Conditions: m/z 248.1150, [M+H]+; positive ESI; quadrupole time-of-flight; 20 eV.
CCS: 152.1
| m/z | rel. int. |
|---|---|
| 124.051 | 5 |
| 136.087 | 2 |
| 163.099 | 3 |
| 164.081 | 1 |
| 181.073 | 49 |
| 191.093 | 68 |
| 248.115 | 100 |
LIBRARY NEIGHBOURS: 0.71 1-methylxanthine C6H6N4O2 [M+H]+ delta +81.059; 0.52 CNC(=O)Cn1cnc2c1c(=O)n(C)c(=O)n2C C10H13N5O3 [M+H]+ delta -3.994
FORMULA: C11H13N5O2
PRECURSOR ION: C11H14N5O2+
SMILES: Cn1c(=O)c2c(ncn2CCCC#N)n(C)c1=O
NAME: 4-(1,3-dimethyl-2,6-dioxo-2,3,6,7-tetrahydro-1H-purin-7-yl)butanenitrile
